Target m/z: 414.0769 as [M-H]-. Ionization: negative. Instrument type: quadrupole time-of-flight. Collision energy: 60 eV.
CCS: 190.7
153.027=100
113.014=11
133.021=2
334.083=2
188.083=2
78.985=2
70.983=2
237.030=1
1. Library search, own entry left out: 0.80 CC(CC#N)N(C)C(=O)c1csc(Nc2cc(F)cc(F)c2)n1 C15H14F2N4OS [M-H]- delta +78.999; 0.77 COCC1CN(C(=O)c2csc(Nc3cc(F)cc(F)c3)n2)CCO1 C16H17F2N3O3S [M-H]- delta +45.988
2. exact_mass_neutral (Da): 415.0836
3. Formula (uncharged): C17H19F2N3O3S2
4. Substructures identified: amide; sulfone; aniline nitrogen; benzene ring; piperidine; thiazole; aryl fluoride
5. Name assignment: N-(3,5-difluorophenyl)-4-[4-(methanesulfonylmethyl)piperidine-1-carbonyl]-1,3-thiazol-2-amine
6. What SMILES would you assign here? CS(=O)(=O)CC1CCN(C(=O)c2csc(Nc3cc(F)cc(F)c3)n2)CC1
